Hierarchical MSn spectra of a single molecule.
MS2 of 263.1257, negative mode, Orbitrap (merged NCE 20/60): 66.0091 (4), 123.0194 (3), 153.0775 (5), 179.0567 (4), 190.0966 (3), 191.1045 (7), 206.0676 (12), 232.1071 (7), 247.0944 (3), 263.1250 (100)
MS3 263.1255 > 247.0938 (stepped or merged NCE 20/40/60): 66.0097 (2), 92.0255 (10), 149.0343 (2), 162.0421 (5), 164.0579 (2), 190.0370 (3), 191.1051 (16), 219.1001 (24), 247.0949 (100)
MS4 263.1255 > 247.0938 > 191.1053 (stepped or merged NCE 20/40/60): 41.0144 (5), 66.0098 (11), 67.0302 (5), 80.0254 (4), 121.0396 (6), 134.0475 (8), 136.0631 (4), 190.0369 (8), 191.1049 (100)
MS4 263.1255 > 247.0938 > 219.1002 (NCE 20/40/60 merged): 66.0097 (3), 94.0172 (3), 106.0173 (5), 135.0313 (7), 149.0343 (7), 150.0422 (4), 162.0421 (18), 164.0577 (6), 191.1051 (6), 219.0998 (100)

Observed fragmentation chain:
C11H15N6O2- -(CH4)-> C10H11N6O2- -(C2O2)-> C8H11N6-
C11H15N6O2- -(CH4)-> C10H11N6O2- -(CO)-> C9H11N6O-
1. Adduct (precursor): [M-H]-
2. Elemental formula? C11H16N6O2
3. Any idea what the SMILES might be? c1(=O)cc(COC)nc2nc(N3CCNCC3)[nH]n12
